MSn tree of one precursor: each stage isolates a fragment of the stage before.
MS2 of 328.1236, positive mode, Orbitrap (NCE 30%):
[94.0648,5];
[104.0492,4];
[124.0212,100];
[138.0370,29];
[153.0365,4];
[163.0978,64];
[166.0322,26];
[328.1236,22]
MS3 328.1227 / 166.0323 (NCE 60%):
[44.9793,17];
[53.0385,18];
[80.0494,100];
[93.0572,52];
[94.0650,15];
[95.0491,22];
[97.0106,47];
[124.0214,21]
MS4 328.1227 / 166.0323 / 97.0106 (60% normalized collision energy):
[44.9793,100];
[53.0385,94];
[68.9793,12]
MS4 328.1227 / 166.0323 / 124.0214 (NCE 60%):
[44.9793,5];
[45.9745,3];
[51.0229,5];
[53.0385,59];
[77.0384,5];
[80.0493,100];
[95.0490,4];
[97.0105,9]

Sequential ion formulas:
C16H18N5OS+, minus C8H10N4 gives C8H8NOS+, minus C2H2O gives C6H6NS+
Question: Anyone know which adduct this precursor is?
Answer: [M+H]+
Question: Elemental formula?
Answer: C16H17N5OS
Question: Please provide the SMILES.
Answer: N(C(=O)CSc1ccc2nnc(C(C)C)n2n1)c1ccccc1
